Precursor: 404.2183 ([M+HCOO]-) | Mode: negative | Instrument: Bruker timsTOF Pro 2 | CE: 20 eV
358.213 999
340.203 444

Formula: C20H29N3O3
Fragments: 358.213 C20H28N3O3-, 340.203 C20H26N3O2-
Smiles: c1cccc2c1CC(O)(C(=O)NC1CCN(CC(=O)N(C)C)CC1)CC2
